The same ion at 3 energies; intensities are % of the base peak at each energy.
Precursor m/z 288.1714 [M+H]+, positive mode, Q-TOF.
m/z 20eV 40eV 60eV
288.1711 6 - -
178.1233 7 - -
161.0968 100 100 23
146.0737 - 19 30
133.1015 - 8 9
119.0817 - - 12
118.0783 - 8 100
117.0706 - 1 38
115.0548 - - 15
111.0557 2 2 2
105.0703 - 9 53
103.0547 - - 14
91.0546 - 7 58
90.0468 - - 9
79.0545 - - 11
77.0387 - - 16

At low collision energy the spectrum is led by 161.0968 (C11H13O+); at high energy, 118.0783 (C9H10+) takes over.
MS2 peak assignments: 161.0968 C11H13O+; 118.0783 C9H10+; 117.0706 C9H9+; 115.0548 C9H7+; 79.0545 C6H7+; 77.0387 C6H5+. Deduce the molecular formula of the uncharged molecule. C16H21N3O2. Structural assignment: Cc1noc(CCNC(=O)c2ccc(C(C)(C)C)cc2)n1.
